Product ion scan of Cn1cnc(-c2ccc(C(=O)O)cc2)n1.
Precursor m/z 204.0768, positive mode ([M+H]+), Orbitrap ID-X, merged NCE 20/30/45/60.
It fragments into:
Abundant, above 30% of base peak: [204.077 [C10H10N3O2+] 176.082 [C9H10N3O+]]
Less abundant, 5-30%: [160.087 [C9H10N3+] 158.071 [C9H8N3+] 104.049 95.049 [C6H7O+] 90.034 57.045]
Low abundance, below 5%: [131.060 119.060 92.049 77.038 [C6H5+]]
